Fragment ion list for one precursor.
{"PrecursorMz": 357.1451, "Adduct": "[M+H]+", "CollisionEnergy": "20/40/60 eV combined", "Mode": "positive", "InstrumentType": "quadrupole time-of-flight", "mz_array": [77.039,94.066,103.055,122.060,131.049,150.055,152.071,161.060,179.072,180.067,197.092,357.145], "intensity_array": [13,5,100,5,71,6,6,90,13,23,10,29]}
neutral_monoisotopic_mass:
356.1372
Molecular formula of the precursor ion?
C19H21N2O5+
Peak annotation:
180.067 C9H10NO3+; 161.060 C10H9O2+; 131.049 C9H7O+; 103.055 C8H7+; 77.039 C6H5+
Assignment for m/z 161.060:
C10H9O2+
Precursor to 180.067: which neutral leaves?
C10H11NO2
Hallmark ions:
77.039 = phenyl
State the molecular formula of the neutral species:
C19H20N2O5
Index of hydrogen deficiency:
11
Substructures:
amide, benzene ring
Any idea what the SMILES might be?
O=C(NC1(c2ccc3c(c2)OCO3)CC1)c1coc(C2CCOCC2)n1
Name:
N-[1-(1,3-dioxaindan-5-yl)cyclopropyl]-2-(oxan-4-yl)-1,3-oxazole-4-carboxamide
